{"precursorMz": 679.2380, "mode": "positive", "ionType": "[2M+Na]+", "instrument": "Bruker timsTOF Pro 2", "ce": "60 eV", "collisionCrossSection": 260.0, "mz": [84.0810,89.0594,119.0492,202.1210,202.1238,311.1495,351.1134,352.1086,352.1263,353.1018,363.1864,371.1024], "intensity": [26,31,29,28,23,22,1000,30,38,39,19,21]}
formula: C18H20N2O2S
name: N-[1-(4-methylbenzoyl)piperidin-4-yl]thiophene-3-carboxamide
smiles: Cc1ccc(C(=O)N2CCC(NC(=O)c3ccsc3)CC2)cc1
